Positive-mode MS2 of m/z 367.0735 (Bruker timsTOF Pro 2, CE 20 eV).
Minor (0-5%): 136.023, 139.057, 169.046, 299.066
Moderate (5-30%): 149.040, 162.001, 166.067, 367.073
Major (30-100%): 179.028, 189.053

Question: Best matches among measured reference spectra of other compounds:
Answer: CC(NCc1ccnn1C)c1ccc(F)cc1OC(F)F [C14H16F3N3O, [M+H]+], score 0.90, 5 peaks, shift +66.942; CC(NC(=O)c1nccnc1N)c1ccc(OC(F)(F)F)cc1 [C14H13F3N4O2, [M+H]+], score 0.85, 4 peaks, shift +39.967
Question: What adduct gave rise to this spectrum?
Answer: [M+H]+
Question: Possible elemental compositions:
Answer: C17H13F3N2O2S (+3.4 ppm), C10H16FN6O4PS (-3.6 ppm), C13H19ClF4O3S (-4.7 ppm), C9H23N2O7PS2 (-6.0 ppm), C14H15Cl2F3N4 (+9.9 ppm); 161 CHNOPSFCl formulas within 10 ppm
Question: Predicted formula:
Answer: C17H13F3N2O2S
Question: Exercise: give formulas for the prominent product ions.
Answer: 189.053 C9H8F3O+; 169.046 C9H7F2O+
Question: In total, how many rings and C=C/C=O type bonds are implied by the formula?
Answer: 11
Question: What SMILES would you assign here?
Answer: CC(NC(=O)c1ccc2ncsc2c1)c1ccc(F)cc1OC(F)F
Question: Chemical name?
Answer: N-[(1S)-1-[2-(difluoromethoxy)-4-fluorophenyl]ethyl]-1,3-benzothiazole-6-carboxamide
